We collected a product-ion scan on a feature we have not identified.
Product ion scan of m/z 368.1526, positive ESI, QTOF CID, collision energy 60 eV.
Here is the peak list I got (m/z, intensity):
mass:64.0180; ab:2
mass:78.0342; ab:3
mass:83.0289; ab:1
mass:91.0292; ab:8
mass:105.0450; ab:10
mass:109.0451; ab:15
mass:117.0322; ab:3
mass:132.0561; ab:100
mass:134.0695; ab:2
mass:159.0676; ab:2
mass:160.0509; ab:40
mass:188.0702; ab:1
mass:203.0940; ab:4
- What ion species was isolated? [M+H]+
- What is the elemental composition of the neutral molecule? C19H18FN5O2
- Identify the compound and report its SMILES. O=C1C(NC(=O)c2cnc3c(c2)ncn3C)CCN1Cc1ccc(F)cc1
- Name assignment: N-{1-[(4-fluorophenyl)methyl]-2-oxopyrrolidin-3-yl}-3-methyl-3H-imidazo[4,5-b]pyridine-6-carboxamide
